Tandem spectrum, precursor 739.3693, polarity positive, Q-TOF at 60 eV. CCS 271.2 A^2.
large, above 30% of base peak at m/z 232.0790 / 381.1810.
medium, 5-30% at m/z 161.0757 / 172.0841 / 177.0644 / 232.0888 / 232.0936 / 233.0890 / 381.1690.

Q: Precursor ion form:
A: [2M+Na]+
Q: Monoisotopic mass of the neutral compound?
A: 358.1893
Q: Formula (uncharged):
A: C20H26N2O4
Q: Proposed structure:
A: Cc1ccc(C(C)C)c(OC(C)C(=O)N2CC(c3cc(CO)on3)C2)c1
